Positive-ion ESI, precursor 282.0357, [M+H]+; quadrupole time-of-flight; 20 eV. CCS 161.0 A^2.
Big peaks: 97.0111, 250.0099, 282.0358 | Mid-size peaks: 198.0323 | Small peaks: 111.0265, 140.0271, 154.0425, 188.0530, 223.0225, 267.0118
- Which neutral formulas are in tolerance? C10H7N3O7 (+0.1 ppm), C13H12ClNO2S (+2.5 ppm), C12H12NO3PS (+3.1 ppm), C8H12NO8P (-5.8 ppm), C6H9ClFN7OS (+8.0 ppm); 51 CHNOPSFCl formulas within 10 ppm
- what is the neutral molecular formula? C13H12ClNO2S
- Assigned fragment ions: 250.0099 C12H9ClNOS+; 223.0225 C11H10ClNS+; 198.0323 C9H9ClNO2+; 97.0111 C5H5S+
- Annotation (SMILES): COC(=O)c1ccc(NCc2ccsc2)cc1Cl
